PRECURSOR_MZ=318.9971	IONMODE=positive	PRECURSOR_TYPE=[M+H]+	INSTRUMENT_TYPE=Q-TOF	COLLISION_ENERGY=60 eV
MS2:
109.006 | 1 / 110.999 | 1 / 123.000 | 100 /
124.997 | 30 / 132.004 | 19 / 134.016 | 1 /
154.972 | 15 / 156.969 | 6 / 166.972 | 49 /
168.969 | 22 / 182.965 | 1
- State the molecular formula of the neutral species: C11H11ClN2O3S2
- Which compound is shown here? 3-(5-chloro-1-benzothiophene-2-sulfonamido)propanamide
- Proposed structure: NC(=O)CCNS(=O)(=O)c1cc2cc(Cl)ccc2s1
